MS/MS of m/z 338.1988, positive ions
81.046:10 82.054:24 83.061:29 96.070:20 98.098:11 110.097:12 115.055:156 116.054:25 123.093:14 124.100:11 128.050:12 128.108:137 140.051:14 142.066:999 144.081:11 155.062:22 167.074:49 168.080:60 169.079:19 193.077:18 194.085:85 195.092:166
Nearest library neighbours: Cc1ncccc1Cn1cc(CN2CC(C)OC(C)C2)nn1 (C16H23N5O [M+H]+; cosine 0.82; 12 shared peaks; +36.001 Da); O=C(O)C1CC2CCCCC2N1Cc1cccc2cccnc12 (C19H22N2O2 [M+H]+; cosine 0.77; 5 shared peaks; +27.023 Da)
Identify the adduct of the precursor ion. [M+H]+
Neutral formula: C19H23N5O
Main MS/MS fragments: 142.066 C10H8N+; 128.108 C7H14NO+
Tentative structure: n1cc(Cn2cc(CN3CC(C)OC(C)C3)nn2)cc2ccccc12
Which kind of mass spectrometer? Bruker timsTOF Pro 2
Collision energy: 40 eV
CCS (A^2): 191.6
